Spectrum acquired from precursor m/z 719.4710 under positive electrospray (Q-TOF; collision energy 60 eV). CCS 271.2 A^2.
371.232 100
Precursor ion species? [2M+Na]+
Monoisotopic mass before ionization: 348.2413
What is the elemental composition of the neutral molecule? C20H32N2O3
